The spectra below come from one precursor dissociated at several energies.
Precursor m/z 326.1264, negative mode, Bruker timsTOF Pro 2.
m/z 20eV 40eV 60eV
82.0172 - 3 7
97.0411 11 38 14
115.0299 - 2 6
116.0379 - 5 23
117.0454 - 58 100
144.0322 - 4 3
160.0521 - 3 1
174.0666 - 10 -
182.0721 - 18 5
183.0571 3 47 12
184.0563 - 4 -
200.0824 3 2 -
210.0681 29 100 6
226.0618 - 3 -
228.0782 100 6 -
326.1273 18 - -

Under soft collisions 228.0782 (C12H10N3O2-) leads; under hard collisions 117.0454 (C7H5N2-) leads.
{"adduct": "[M-H]-", "formula": "C16H17N5O3", "smiles": "Cn1cc(OC2CN(C(=O)c3cccc4cn[nH]c34)CC2O)cn1"}
